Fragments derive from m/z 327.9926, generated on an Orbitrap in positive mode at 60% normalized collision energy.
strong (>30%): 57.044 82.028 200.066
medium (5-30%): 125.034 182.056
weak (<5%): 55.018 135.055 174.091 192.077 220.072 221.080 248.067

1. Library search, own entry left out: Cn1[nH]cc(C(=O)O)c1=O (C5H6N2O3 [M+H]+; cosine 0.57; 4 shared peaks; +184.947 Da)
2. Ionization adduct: [M+H]+
3. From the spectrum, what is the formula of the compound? C11H10BrN3O4
4. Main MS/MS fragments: 182.056 C7H8N3O3+; 125.034 C5H5N2O2+; 82.028 C4H4NO+
5. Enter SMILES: Cn1c(NC(=O)c2ccc(Br)o2)cc(=O)n(C)c1=O
